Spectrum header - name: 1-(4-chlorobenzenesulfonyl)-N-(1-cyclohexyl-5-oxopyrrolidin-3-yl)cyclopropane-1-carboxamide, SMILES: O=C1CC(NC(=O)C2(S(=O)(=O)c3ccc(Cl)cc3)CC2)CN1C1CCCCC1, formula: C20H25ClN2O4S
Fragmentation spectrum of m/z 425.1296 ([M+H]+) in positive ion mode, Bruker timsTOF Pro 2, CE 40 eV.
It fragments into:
"83.0860","4" (C6H11+)
"84.0449","100" (C4H6NO+)
"138.9955","25"
"151.0317","3"
"166.1235","84" (C10H16NO+)
"242.9889","28"
CCS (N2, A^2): 200.0
